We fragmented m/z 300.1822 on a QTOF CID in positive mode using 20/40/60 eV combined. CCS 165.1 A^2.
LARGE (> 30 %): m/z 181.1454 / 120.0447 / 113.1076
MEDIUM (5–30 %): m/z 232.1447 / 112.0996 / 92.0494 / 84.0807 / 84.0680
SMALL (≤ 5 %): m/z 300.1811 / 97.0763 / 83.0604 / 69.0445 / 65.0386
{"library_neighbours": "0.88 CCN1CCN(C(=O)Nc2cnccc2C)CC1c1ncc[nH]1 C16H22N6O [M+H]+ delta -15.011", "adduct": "[M+H]+", "candidate_formulas": "C16H21N5O (+1.0 ppm), C12H26FNO6 (+1.7 ppm), C11H27FN3O3P (-8.3 ppm), C9H26N5O4P (+9.0 ppm); 16 CHNOPSFCl formulas within 10 ppm", "formula": "C16H21N5O", "fragments": "232.1447 C13H18N3O+; 181.1454 C9H17N4+; 120.0447 C7H6NO+; 113.1076 C6H13N2+; 92.0494 C6H6N+", "groups": "amide, tertiary amine, pyridine, piperazine, imidazole", "smiles": "n1ccc(CC(=O)N2CCN(CC)C(c3ncc[nH]3)C2)cc1"}
